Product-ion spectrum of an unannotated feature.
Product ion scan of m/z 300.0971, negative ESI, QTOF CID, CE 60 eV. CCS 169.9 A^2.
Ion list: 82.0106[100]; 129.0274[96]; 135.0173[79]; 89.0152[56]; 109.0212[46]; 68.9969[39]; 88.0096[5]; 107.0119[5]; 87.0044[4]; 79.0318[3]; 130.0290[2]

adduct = [M-H]-
formula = C13H14F3N3O2
smiles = FC(F)(F)c1ccn(CC(=O)NC(C)c2ccc(C)o2)n1
